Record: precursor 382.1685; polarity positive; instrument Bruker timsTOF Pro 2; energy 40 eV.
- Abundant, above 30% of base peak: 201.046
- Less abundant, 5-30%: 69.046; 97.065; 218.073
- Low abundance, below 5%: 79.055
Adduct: [M+H]+
Candidate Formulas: C20H20FN5O2 (+2.9 ppm), C20H28FNOS2 (+4.2 ppm), C18H30Cl2FNO2 (-6.7 ppm); 79 CHNOPSFCl formulas within 10 ppm
Formula: C20H20FN5O2
Fragments: 218.073 C11H9FN3O+; 201.046 C11H6FN2O+; 97.065 C6H9O+
Smiles: c1cc(-c2cncnc2)cc(F)c1C(=O)NC1CC(Cn2ccnc2)CC1O
